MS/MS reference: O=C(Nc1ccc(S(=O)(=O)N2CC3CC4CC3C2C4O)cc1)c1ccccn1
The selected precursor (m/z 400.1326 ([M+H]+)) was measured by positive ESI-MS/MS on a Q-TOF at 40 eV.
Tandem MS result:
[78.0345[50], 106.0294[127], 110.0969[29], 111.1045[30], 122.0969[77], 138.0920[176], 169.0768[184], 197.0719[1000], 213.0666[281], 261.0335[98]]
CCS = 195.4
